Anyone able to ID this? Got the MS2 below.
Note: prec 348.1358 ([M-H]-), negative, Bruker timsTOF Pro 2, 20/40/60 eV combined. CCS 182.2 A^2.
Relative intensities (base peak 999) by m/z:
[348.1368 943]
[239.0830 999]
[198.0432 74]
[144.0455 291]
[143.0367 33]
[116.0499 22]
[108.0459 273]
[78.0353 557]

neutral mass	349.1426
precursor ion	C20H18N3O3-
fragments	239.0830 C14H11N2O2-; 198.0432 C11H6N2O2-; 144.0455 C9H6NO-; 108.0459 C6H6NO-; 78.0353 C5H4N-
formula	C20H19N3O3
rdbe	13
groups	amide; phenol; benzene ring; pyridine; pyrrolidine
smiles	O=C(c1cccc2ccc(O)nc12)N1CCC(OCc2ccncc2)C1
